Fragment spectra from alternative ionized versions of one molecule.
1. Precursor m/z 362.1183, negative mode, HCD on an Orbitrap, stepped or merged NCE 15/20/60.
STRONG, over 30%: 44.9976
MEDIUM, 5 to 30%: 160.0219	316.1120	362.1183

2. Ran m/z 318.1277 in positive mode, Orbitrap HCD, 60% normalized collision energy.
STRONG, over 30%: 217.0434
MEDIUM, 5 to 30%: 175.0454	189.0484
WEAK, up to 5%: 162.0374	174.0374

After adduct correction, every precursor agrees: 317.1201 from 362.1183 as [M+HCOO]-; 317.1204 from 318.1277 as [M+H]+.
1. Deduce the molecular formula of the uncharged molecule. C16H19N3O2S
2. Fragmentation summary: from the [M+HCOO]- precursor, 316.1120 C16H18N3O2S-, 160.0219 C9H6NS-
3. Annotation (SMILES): O=C(NCc1ccnc(-c2cccs2)c1)NC1CCOCC1
